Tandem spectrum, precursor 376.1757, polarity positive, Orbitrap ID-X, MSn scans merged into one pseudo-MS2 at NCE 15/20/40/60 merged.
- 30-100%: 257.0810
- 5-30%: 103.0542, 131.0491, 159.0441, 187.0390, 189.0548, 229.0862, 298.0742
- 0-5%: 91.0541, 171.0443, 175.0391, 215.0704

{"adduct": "[M+NH4]+", "formula": "C20H22O6", "groups": "ester; methoxy; benzene ring", "smiles": "C=C1COC(c2c(OC)ccc3ccc(=O)oc23)C1OC(=O)CC(C)C"}
